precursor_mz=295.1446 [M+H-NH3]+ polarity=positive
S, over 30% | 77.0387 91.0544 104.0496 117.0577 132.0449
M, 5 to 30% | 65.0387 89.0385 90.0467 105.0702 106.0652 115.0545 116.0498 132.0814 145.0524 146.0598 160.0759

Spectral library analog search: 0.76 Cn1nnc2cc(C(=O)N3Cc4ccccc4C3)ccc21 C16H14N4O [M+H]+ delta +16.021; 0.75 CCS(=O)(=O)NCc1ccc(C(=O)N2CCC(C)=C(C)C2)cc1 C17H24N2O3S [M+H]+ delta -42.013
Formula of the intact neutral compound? C18H21N3O2
Interpreted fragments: 132.0449 C8H6NO+, 117.0577 C8H7N+, 104.0496 C7H6N+, 91.0544 C7H7+, 77.0387 C6H5+
Which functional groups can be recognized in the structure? amide, aniline nitrogen, benzene ring
What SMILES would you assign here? CCN(C(=O)CNc1cccc(C)c1C(N)=O)c1ccccc1
Common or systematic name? 2-({[ethyl(phenyl)carbamoyl]methyl}amino)-6-methylbenzamide
Instrument: Bruker timsTOF Pro 2
Which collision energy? 60 eV
CCS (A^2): 167.7
